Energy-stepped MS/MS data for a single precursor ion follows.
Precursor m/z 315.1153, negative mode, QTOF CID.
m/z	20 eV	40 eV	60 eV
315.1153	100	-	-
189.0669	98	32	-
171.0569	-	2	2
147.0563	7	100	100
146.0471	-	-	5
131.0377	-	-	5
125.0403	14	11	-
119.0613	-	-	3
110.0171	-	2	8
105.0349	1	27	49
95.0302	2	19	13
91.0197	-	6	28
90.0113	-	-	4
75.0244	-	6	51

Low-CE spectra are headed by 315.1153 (C17H16FN2O3-); high-CE spectra are headed by 147.0563 (C8H7N2O-).
1. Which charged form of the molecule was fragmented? [M-H]-
2. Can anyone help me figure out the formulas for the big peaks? 189.0669 C10H9N2O2-, 147.0563 C8H7N2O-, 125.0403 C7H6FO-, 105.0349 C7H5O-, 95.0302 C6H4F-, 75.0244 C6H3-
3. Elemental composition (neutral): C17H17FN2O3
4. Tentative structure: COc1cccc(C(=O)Nc2cccc(NC(C)=O)c2C)c1F
